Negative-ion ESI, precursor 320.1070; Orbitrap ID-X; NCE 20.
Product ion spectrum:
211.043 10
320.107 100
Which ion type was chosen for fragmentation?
[M-H]-
Composition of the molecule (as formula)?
C15H19N3O3S
Any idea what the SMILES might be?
Cc1n[nH]c(C)c1NS(=O)(=O)c1ccc2c(c1)CC(C)(C)O2
Name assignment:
N-(3,5-dimethyl-1H-pyrazol-4-yl)-2,2-dimethyl-2,3-dihydro-1-benzofuran-5-sulfonamide
